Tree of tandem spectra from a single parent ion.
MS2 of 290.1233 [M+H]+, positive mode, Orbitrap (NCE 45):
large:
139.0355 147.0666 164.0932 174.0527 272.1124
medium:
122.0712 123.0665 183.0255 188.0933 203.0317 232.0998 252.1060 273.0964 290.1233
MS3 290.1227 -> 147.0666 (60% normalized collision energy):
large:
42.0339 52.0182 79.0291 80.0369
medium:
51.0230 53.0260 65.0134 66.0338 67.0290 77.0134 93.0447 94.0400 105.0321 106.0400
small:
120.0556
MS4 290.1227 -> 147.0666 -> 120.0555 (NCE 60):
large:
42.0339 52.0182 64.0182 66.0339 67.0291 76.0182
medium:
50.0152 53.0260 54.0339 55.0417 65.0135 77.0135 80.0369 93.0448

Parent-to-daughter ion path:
C11H15F3N5O+ -(C4H8F3NO)-> C7H7N4+ -(CHN)-> C6H6N3+
1. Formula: C11H14F3N5O
2. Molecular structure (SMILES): Cc1nc(NC(CO)CC(F)(F)F)c2cnn(C)c2n1
